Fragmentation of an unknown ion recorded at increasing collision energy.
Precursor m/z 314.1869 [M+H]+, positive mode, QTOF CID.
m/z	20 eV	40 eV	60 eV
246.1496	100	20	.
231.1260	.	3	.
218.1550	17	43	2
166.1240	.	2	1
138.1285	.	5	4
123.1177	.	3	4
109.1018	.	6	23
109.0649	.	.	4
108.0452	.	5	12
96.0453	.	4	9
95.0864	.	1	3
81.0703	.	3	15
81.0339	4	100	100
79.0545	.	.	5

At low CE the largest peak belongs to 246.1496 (C15H20NO2+); by high CE, 81.0339 (C5H5O+) is largest.
Q: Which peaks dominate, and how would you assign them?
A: 246.1496 C15H20NO2+; 218.1550 C14H20NO+; 109.1018 C8H13+; 108.0452 C6H6NO+; 81.0703 C6H9+; 81.0339 C5H5O+
Q: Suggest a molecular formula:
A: C18H23N3O2
Q: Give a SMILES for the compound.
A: C12CCCC1C(C)(C)CN2C(=O)c1ccc(Cn2cccn2)o1
